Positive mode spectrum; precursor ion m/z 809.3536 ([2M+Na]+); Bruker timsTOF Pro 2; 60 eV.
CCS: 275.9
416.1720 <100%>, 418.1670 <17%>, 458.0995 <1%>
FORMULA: C20H28ClN3O3
